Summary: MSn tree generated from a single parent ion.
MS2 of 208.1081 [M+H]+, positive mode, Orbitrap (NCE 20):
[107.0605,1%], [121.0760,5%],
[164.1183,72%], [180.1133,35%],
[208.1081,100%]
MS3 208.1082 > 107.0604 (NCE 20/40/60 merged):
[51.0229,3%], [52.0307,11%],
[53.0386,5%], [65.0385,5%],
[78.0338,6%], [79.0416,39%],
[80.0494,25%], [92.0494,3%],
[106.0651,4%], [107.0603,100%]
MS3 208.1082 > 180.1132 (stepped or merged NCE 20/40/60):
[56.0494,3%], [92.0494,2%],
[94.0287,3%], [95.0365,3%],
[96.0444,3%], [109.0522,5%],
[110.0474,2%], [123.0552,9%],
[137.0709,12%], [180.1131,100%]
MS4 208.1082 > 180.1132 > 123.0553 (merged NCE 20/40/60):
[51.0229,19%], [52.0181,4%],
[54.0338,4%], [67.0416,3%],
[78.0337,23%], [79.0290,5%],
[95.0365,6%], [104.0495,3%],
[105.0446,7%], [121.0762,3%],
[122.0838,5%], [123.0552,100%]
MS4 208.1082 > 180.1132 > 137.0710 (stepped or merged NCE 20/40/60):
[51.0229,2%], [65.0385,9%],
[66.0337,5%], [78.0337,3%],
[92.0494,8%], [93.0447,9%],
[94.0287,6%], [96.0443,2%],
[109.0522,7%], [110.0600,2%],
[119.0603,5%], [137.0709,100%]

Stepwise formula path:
C10H14N3O2+ -(C4H7NO2)-> C6H7N2+
C10H14N3O2+ -(CO)-> C9H14N3O+ -(C3H7N)-> C6H7N2O+
C10H14N3O2+ -(CO)-> C9H14N3O+ -(C2H5N)-> C7H9N2O+
- Formula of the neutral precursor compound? C10H13N3O2
- SMILES: O=C(O)c1cc(N2CCNCC2)ccn1
